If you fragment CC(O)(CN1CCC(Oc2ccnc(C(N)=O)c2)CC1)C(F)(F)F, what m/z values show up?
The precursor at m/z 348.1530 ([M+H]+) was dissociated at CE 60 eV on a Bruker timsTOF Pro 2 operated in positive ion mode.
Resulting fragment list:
{"data": {"210.111": [18, "C9H15F3NO+"], "182.079": [26, "C7H11F3NO+"], "178.083": 14, "156.064": [93, "C5H9F3NO+"], "138.053": [100, "C5H7F3N+"], "124.113": [11, "C8H14N+"], "122.024": [18, "C6H4NO2+"], "98.097": [77, "C6H12N+"], "97.089": [17, "C6H11N+"], "96.082": [9, "C6H10N+"], "94.029": [61, "C5H4NO+"], "91.035": [18, "C4H5F2+"]}}
Ion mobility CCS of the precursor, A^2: 182.3
